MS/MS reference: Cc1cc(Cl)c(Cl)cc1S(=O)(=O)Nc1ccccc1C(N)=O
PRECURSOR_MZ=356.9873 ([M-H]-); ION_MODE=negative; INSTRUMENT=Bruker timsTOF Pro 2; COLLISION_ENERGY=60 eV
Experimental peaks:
117.045	100
176.934	98
204.929	82
92.051	42
91.043	9
140.957	8
135.055	5
138.995	4
158.977	4
157.969	4
175.927	3
192.928	3
91.973	3
174.970	2
116.037	2
